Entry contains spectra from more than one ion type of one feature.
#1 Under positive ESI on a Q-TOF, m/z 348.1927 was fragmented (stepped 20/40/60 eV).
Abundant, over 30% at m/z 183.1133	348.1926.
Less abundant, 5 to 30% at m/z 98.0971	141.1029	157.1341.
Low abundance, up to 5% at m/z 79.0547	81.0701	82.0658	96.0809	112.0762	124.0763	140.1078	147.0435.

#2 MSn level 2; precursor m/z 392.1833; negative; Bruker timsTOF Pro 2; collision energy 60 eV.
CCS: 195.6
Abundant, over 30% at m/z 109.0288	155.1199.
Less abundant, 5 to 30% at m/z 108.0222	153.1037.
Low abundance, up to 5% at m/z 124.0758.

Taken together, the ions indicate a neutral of 347.1854 from 348.1927 as [M+H]+; 347.1851 from 392.1833 as [M+HCOO]-.
Q: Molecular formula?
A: C18H25N3O4
Q: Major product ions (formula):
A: from the [M+H]+ precursor, 183.1133 C9H15N2O2+, 157.1341 C8H17N2O+, 141.1029 C7H13N2O+, 98.0971 C6H12N+, 82.0658 C5H8N+
Q: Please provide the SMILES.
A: CC(=O)NCC1CCN(C(=O)NCC2COc3ccccc3O2)CC1
